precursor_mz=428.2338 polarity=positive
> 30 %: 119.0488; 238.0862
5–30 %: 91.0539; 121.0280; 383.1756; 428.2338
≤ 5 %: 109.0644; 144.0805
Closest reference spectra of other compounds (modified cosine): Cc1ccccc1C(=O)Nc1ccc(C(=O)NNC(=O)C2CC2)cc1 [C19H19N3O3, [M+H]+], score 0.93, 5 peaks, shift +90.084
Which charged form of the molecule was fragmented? [M+H]+
Neutral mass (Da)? 427.2260
What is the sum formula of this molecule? C27H29N3O2
Which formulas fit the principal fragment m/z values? 383.1756 C25H23N2O2+, 238.0862 C15H12NO2+, 119.0488 C8H7O+, 91.0539 C7H7+
What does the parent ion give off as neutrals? C2H7N (dimethylamine or ethylamine) to 383.1756
Which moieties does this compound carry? amide; tertiary amine; benzene ring
Structure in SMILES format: Cc1ccccc1C(=O)Nc1ccc(C(=O)N2CCCC(N(C)C)c3ccccc32)cc1
Identify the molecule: Mozavaptan
MS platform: Orbitrap ID-X
Which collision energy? NCE 15/20/30/60 merged
